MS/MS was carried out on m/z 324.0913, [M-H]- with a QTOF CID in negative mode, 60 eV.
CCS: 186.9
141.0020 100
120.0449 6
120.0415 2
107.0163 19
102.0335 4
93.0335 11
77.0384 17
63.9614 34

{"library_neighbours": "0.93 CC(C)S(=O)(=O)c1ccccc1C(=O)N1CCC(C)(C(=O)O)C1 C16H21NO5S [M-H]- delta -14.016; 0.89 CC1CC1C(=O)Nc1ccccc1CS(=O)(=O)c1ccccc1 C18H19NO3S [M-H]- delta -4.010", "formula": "C15H19NO5S", "fragments": "141.0020 C6H5O2S-, 120.0449 C7H6NO-, 107.0163 C3H7O2S-, 77.0384 C6H5-, 63.9614 O2S-", "smiles": "CC(C)S(=O)(=O)c1ccccc1C(=O)N1CCC(C(=O)O)C1"}
